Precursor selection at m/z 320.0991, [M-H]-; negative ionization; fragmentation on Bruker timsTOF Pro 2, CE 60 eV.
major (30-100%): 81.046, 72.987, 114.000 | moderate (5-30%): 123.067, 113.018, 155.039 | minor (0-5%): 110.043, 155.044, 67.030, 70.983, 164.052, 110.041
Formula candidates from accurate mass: C14H22ClFNO2P (+0.9 ppm), C14H16FN5OS (+1.3 ppm), C18H21Cl2N (+4.0 ppm), C10H22ClF2N3O2S (-8.0 ppm); 51 CHNOPSFCl formulas within 10 ppm
Formula: C14H16FN5OS
For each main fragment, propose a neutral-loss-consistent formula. 155.039 C5H7N4S-, 123.067 C5H7N4-
Functional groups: amide; thioether; benzene ring; aryl fluoride
Q: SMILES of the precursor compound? Nc1nnc(SCCC(=O)Nc2cccc(F)c2)n1C1CC1
What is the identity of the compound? 3-[(5-amino-4-cyclopropyl-4H-1,2,4-triazol-3-yl)sulfanyl]-N-(3-fluorophenyl)propanamide
